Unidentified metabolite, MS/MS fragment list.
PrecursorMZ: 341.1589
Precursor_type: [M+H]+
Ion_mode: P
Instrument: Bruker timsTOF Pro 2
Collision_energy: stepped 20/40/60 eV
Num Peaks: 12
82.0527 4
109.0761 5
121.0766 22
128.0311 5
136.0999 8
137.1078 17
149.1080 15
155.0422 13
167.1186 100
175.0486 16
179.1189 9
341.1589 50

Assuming [M+H]+, subtracting the adduct gives 341.1589 - 1.0073 = 340.1516 Da for the neutral.
formula_candidates=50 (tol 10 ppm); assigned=C16H19F3N4O; error=+1.6 ppm; rdbe=8
Which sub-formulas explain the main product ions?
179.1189 C10H15N2O+, loss of C6H5F3N2
175.0486 C7H6F3N2+, loss of C9H14N2O
167.1186 C9H15N2O+, loss of C7H5F3N2
137.1078 C8H13N2+, loss of C8H7F3N2O
136.0999 C8H12N2+, loss of C8H8F3N2O
128.0311 C6H4F2N+, loss of C10H16FN3O
109.0761 C6H9N2+, loss of C10H11F3N2O
Hit: N-{[(2R,3S)-2-(1-ethyl-1H-imidazol-2-yl)oxolan-3-yl]methyl}-6-(trifluoromethyl)pyridin-2-amine, C16H19F3N4O, CCn1ccnc1C1OCCC1CNc1cccc(C(F)(F)F)n1
FYI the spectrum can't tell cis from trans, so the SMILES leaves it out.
